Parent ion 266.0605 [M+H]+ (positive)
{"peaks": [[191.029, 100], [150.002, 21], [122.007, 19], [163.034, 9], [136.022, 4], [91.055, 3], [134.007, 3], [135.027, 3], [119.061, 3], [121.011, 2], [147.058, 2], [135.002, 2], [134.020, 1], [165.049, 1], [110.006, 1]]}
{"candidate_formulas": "C6H6F3N7O2 (-1.1 ppm), C8H10ClF2N5O (-3.7 ppm), C11H11N3O3S (+4.2 ppm); 34 CHNOPSFCl formulas within 10 ppm", "formula": "C11H11N3O3S", "precursor_ion": "C11H12N3O3S+", "fragments": "191.029 C9H7N2OS+, 163.034 C8H7N2S+", "smiles": "Cn1cc(C(=O)NCC(=O)O)c(-c2cccs2)n1", "name": "2-{[1-methyl-3-(thiophen-2-yl)-1H-pyrazol-4-yl]formamido}acetic acid", "instrument": "Bruker timsTOF Pro 2", "collision_energy": "40 eV", "ccs": "220.5"}
